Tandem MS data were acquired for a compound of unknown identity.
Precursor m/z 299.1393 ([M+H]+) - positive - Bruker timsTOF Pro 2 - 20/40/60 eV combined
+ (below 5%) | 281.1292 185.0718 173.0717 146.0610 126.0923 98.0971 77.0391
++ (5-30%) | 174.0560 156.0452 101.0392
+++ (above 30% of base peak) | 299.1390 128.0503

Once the [M+H]+ adduct is accounted for, M = 299.1393 - 1.0073 = 298.1320 Da.
34 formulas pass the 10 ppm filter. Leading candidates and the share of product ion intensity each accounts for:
C17H18N2O3 +0.9 ppm, 100%
C10H15FN8O2 +6.1 ppm, 95%
C13H14N8O +10.0 ppm, 93%
Going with C17H18N2O3 here - most fragments fit it, +0.9 ppm off, RDBE 10.
So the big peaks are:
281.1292 C17H17N2O2+, loss of water (H2O)
156.0452 C10H6NO+, loss of C7H13NO2
128.0503 C9H6N+, loss of C8H13NO3
Which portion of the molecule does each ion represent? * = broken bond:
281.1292 *C(=O)C1CCC(C)N(C(=O)c2ccc3ccccc3n2)C1
156.0452 *C(=O)c1ccc2ccccc2n1
128.0503 *c1ccc2ccccc2n1
The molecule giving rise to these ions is CC1CCC(C(=O)O)CN1C(=O)c1ccc2ccccc2n1 (C17H18N2O3).
Closely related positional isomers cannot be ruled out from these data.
